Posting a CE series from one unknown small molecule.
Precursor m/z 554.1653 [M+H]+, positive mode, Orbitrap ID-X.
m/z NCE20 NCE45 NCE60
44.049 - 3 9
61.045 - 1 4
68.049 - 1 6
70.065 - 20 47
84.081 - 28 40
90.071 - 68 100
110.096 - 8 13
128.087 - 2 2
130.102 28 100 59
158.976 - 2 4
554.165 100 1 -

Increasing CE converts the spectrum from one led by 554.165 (C31H31Cl2FNO3+) to one led by 90.071 (C4H9FN+).
1. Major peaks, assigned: 130.102 C7H13FN+, 110.096 C7H12N+, 90.071 C4H9FN+, 84.081 C5H10N+, 70.065 C4H8N+
2. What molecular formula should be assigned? C31H30Cl2FNO3
3. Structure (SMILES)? O=C(O)c1ccc2c(c1)CCCC(c1ccc(Cl)cc1Cl)=C2c1ccc(OC2CCN(CCCF)C2)cc1
4. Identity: Amcenestrant
